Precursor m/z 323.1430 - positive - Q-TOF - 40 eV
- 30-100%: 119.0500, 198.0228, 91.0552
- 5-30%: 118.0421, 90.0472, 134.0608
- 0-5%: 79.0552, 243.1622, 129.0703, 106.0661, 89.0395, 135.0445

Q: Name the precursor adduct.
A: [M+H]+
Q: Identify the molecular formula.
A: C16H22N2O3S
Q: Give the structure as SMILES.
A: NS(=O)(=O)Cc1cccc(C(=O)N2CCCC2C2CCC2)c1
